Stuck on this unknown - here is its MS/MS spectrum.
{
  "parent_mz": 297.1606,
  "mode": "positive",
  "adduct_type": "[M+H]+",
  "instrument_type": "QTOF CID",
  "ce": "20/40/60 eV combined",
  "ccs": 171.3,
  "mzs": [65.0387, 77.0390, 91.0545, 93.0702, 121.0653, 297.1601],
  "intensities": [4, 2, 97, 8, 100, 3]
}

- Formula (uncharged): C18H20N2O2
- Notes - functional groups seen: alcohol, methoxy, tertiary amine, nitrile, benzene ring
- SMILES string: COc1ccccc1CN(CCO)Cc1ccc(C#N)cc1
